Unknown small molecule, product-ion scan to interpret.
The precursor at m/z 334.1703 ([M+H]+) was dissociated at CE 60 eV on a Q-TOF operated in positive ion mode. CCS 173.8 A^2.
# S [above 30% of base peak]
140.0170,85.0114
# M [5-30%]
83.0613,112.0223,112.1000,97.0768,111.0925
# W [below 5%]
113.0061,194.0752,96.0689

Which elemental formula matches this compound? C16H23N5OS. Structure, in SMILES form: CCc1ncsc1C(=O)N1CCN(CC)C(c2nccn2C)C1. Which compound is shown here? 1-ethyl-4-(4-ethyl-1,3-thiazole-5-carbonyl)-2-(1-methyl-1H-imidazol-2-yl)piperazine.
